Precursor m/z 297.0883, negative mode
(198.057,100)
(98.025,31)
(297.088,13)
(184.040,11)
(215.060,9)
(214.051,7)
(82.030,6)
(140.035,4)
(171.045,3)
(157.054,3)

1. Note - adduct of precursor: [M-H]-
2. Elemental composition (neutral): C16H14N2O4
3. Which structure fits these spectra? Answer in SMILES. Cc1cc(OCC(=O)Nc2ccc(O)c3ccccc23)no1
4. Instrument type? Bruker timsTOF Pro 2
5. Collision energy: 20 eV
6. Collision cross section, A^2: 163.7
